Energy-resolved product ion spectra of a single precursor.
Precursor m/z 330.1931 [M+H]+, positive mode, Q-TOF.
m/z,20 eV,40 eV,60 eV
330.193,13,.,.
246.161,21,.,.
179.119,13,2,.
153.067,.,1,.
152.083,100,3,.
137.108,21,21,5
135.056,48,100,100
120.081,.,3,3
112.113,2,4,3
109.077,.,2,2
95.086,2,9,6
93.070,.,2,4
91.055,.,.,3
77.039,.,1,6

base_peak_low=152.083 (C7H10N3O+); base_peak_high=135.056 (C7H7N2O+)
1. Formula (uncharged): C17H23N5O2
2. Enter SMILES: Cc1nc(C2(NC(=O)c3n[nH]c4c3CCC4)CCCCCC2)no1
